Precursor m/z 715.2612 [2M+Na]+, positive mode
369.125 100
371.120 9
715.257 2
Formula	C18H22N2O3S
Instrument	Bruker timsTOF Pro 2
Collision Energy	20 eV
Ccs	257.5
